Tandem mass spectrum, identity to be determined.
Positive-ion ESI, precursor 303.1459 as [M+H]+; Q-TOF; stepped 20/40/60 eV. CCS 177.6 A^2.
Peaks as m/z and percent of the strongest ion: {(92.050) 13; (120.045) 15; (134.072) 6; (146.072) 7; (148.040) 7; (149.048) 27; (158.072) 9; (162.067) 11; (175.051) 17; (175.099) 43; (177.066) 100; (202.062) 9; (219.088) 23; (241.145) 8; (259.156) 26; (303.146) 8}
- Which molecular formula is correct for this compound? C15H18N4O3
- What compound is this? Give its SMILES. CC(C)Cc1nc(CNc2ccc3oc(=O)n(C)c3c2)no1
